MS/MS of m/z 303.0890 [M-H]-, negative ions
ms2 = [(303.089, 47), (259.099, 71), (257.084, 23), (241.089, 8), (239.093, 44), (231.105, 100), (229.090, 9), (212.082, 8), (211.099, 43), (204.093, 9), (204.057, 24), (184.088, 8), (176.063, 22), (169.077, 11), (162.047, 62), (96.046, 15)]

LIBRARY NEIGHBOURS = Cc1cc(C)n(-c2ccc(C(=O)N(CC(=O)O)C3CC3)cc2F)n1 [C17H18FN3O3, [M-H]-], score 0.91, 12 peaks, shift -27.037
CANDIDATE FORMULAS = C9H13F5N4O2 (+1.3 ppm), C14H13FN4O3 (-2.9 ppm), C9H16F4N4OS (-6.0 ppm), C11H20ClF3N2S (-8.2 ppm), C12H18FN2O4P (-8.4 ppm); 54 CHNOPSFCl formulas within 10 ppm
FORMULA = C14H13FN4O3
PRECURSOR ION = C14H12FN4O3-
NEUTRAL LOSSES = CO2 (carbon dioxide) to 259.099; CH2O2 (formic acid (or H2O + CO)) to 257.084
SMILES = c1ncn(-c2ccc(C(=O)N(CC(=O)O)C3CC3)cc2F)n1
INSTRUMENT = Bruker timsTOF Pro 2
COLLISION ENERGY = 20 eV
CCS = 171.7
